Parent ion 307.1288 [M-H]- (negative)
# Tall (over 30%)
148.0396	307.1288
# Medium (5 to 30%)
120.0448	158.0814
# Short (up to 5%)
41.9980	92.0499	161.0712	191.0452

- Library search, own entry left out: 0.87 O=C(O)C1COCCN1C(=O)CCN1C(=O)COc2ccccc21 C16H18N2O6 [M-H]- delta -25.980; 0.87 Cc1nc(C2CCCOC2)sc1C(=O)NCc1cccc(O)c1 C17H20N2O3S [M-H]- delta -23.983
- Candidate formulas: C9H21N6O4P (-0.4 ppm), C10H21ClN6O3 (-0.9 ppm), C14H23F2O3P (+2.6 ppm), C15H20N2O5 (-3.7 ppm), C11H16F4N6 (-3.8 ppm); 15 CHNOPSFCl formulas within 5 ppm
- Give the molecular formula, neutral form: C15H20N2O5
- Molecular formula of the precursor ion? C15H19N2O5-
- Annotated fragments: 161.0712 C9H9N2O-; 158.0814 C7H12NO3-; 148.0396 C8H6NO2-; 120.0448 C7H6NO-
- Moieties: amide; alcohol; methoxy; benzene ring
- Give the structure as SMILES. c12ccccc1n(CC(=O)NCC(C)(O)CCOC)c(=O)o2
- MS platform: Orbitrap ID-X
- CE: NCE 20%
